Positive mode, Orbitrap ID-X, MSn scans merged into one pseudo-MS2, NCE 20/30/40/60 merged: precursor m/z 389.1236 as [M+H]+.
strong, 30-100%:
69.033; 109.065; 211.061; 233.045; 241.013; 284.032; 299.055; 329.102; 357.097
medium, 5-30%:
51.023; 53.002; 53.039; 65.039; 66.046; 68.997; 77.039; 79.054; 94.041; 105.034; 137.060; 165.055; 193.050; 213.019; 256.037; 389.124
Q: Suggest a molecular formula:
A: C20H20O8
Q: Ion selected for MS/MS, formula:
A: C20H21O8+
Q: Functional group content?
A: ester; ketone; methoxy; benzene ring
Q: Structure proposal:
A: C(=CC)c1occ(C(=O)c2c(OC)cc(OC)cc2C(=O)OC)c(=O)c1OC
Q: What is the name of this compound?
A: 3-O-methylfunicone
